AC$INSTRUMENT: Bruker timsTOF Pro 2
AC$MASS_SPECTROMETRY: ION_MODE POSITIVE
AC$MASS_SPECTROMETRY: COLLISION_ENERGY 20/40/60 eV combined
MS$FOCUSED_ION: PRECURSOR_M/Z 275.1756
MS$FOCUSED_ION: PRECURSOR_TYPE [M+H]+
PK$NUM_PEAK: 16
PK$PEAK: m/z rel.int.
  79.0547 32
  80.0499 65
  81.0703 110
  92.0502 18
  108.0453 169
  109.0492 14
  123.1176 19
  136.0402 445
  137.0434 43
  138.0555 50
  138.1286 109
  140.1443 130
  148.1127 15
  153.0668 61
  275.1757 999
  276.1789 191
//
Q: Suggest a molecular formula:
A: C16H22N2O2
Q: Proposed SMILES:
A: Cc1cc(=O)[nH]cc1C(=O)N1C(C)CC2CCCCC21
